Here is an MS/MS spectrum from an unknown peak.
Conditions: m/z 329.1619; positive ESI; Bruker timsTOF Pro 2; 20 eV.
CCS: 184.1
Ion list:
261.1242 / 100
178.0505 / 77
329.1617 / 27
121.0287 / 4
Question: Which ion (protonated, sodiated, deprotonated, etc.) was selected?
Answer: [M+H]+
Question: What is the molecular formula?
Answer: C17H20N4O3
Question: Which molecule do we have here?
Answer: 2-(4-{2-[(1H-pyrazol-1-yl)methyl]pyrrolidine-1-carbonyl}phenoxy)acetamide
Question: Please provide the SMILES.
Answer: NC(=O)COc1ccc(C(=O)N2CCCC2Cn2cccn2)cc1
